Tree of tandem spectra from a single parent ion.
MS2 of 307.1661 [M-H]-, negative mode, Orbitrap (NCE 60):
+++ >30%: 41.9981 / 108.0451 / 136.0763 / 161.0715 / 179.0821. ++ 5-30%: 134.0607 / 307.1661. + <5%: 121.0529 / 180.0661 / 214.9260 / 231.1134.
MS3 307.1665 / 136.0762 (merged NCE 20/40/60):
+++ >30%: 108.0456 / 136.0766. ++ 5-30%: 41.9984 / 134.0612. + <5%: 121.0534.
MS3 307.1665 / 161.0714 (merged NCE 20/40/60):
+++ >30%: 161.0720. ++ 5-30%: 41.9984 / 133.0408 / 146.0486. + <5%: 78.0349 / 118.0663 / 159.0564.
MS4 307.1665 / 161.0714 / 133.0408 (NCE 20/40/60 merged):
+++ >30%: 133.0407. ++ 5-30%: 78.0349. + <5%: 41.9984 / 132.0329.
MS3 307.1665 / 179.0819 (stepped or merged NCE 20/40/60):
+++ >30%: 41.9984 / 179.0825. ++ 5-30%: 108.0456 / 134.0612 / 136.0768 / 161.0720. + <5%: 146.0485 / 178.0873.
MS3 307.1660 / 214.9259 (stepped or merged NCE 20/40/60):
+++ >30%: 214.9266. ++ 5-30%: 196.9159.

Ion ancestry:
C16H23N2O4-, minus C8H13NO3 gives C8H10NO-
C16H23N2O4-, minus C7H14O3 gives C9H9N2O-, minus C2H4 gives C7H5N2O-
C16H23N2O4-, minus C7H12O2 gives C9H11N2O2-
- Neutral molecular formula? C16H24N2O4
- Top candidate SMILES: CCc1[nH]c(=O)c(C(=O)NC2(CCO)CCOCC2)cc1C
